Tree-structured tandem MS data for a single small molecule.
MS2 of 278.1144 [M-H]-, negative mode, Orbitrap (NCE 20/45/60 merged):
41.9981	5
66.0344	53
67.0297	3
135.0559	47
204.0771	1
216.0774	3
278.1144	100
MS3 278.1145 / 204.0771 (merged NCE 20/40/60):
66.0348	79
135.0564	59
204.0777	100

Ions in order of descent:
C13H16N3O4-, minus C3H6O2 gives C10H10N3O2-
- Neutral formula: C13H17N3O4
- SMILES: O=C(NCC1COCCO1)c1cc(=O)[nH]c(C2CC2)n1
